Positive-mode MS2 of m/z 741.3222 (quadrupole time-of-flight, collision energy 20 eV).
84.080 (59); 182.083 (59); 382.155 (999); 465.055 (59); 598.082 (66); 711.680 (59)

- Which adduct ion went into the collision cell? [2M+Na]+
- State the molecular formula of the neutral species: C19H25N3O2S
- Present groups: sulfonamide, benzene ring, pyridine, piperidine
- Predicted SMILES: Cc1ccccc1C(C)Nc1ncccc1S(=O)(=O)N1CCCCC1
